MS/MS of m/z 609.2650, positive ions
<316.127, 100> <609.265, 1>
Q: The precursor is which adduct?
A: [2M+Na]+
Q: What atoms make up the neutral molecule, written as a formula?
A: C14H19N3O4
Q: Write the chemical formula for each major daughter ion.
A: 316.127 C14H19N3NaO4+
Q: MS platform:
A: Bruker timsTOF Pro 2
Q: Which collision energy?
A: 20 eV
Q: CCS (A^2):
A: 247.2
